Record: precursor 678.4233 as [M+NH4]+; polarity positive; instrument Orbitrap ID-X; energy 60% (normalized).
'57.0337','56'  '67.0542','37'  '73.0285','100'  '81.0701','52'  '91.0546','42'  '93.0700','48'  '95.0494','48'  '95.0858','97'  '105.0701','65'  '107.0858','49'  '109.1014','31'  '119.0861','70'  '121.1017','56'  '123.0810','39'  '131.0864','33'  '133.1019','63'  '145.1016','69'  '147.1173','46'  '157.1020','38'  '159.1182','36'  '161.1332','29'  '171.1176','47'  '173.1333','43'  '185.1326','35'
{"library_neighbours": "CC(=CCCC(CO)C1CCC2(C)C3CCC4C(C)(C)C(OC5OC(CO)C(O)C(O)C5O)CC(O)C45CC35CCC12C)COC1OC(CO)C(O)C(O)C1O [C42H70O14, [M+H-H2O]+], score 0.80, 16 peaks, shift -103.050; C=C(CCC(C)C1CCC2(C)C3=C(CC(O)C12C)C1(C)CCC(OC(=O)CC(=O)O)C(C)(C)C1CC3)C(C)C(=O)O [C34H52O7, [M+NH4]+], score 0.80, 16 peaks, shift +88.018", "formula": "C37H56O10", "precursor_ion": "C37H60NO10+", "fragments": "145.1016 C11H13+, 119.0861 C9H11+, 105.0701 C8H9+, 95.0858 C7H11+, 73.0285 C3H5O2+", "rdbe": "10", "np_class": "Terpenoids / Triterpenoids", "smiles": "O1CC(O)C(O)C(O)C1OC1CCC23CC24CC(OC(C)=O)C2(C)C5C(C)CC6(OCC7(C)OC76)OC5CC2(C)C4CCC3C1(C)C", "name": "26-Deoxyactein", "main_family": "Ranunculaceae"}
